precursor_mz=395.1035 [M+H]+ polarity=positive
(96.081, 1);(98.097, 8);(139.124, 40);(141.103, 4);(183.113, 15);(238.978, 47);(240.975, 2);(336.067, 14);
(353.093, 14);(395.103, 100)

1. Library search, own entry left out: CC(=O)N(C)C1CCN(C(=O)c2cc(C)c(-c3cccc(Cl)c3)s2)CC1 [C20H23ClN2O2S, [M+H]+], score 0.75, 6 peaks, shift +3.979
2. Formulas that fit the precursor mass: C18H20Cl2N4O2 (-0.3 ppm), C14H29ClFO3PS2 (-1.5 ppm), C12H22F3N2O5PS (+5.9 ppm), C11H14ClF3N10O (-7.7 ppm), C13H18Cl2F2N8 (-9.5 ppm); 192 CHNOPSFCl formulas within 10 ppm
3. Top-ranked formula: C18H20Cl2N4O2
4. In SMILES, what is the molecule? CC(=O)NCC1CCCN(C(=O)c2cnn(-c3ccc(Cl)cc3Cl)c2)C1
5. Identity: N-({1-[1-(2,4-dichlorophenyl)-1H-pyrazole-4-carbonyl]piperidin-3-yl}methyl)acetamide
6. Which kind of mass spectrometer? Bruker timsTOF Pro 2
7. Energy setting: 20 eV
8. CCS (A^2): 195.2
